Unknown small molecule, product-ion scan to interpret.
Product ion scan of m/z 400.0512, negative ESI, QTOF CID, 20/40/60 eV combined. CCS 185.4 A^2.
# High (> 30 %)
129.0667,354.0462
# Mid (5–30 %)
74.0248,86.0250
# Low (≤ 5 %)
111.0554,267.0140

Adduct [M+HCOO]- -> M = 400.0512 - 44.9982 = 355.0530 Da
Elemental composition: C14H18BrN3O3, -0.4 ppm, RDBE 7.
Given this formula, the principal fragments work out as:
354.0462 C14H17BrN3O3-, loss of formic acid from the adduct (CH2O2)
267.0140 C11H12BrN2O-, loss of C4H7NO4
129.0667 C5H9N2O2-, loss of C10H10BrNO3
111.0554 C5H7N2O-, loss of C10H12BrNO4
86.0250 C3H4NO2-, loss of C12H15BrN2O3
74.0248 C2H4NO2-, loss of C13H15BrN2O3
Likely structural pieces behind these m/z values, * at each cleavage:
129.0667 *N1CCOC(C(N)=O)C1
74.0248 *OC(*)C(N)=O
Pretty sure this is N4-[(1R)-1-(4-bromophenyl)ethyl]morpholine-2,4-dicarboxamide, C14H18BrN3O3, SMILES CC(NC(=O)N1CCOC(C(N)=O)C1)c1ccc(Br)cc1.
